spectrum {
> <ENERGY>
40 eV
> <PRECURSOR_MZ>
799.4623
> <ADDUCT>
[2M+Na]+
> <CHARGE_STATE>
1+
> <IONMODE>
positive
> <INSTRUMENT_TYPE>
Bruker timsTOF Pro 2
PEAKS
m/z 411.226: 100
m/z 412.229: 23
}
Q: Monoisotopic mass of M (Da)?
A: 388.2362
Q: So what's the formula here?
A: C22H32N2O4
Q: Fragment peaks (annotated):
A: 411.226 C22H32N2NaO4+
